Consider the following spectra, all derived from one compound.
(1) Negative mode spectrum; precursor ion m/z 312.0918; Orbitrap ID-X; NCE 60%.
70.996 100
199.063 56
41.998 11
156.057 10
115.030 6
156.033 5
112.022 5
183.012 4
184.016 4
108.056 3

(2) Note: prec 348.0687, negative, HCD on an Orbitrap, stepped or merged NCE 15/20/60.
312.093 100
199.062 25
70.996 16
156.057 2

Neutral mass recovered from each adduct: 313.0991 from 312.0918 as [M-H]-, 313.0993 from 348.0687 as [M+Cl]-.
1. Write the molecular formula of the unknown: C15H15N5OS
2. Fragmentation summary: from the [M+Cl]- precursor, 312.093 C15H14N5OS-; 199.062 C10H7N4O-
3. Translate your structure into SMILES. Cc1nc(-c2cccc(NC(=O)c3sc(C)nc3C)c2)n[nH]1
